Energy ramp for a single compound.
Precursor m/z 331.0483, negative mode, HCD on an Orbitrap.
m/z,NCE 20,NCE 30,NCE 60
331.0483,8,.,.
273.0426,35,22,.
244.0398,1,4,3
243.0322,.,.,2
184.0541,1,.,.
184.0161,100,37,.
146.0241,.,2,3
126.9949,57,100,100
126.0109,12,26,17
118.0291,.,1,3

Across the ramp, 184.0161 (C8H7ClNO2-) is the base peak at the low end and 126.9949 (C6H4ClO-) at the high end.
1. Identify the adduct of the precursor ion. [M-H]-
2. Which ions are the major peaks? 273.0426 C14H10ClN2O2-; 184.0161 C8H7ClNO2-; 126.9949 C6H4ClO-
3. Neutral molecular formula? C16H13ClN2O4
4. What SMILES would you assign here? O=C(COc1cccc(Cl)c1)NN=Cc1ccc2c(c1)OCO2
